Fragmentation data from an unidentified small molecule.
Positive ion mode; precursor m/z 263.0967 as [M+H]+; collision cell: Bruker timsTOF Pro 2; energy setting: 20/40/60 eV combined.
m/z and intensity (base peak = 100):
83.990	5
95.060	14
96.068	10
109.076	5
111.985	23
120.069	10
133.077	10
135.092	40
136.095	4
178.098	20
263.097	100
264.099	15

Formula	C12H14N4OS
Groups	amide; imidazole; thiazole
Smiles	Cc1cn2c(n1)CCC(NC(=O)c1cscn1)C2
